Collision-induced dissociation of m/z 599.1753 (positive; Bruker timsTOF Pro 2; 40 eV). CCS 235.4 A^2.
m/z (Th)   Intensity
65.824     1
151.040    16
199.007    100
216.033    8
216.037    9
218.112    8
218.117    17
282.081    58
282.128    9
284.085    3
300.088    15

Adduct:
[2M+H]+
So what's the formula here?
C13H17NO5S
Annotation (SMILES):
O=S(=O)(NCC1(O)CCC1)c1ccc2c(c1)OCCO2
Which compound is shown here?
N-[(1-hydroxycyclobutyl)methyl]-2,3-dihydro-1,4-benzodioxine-6-sulfonamide
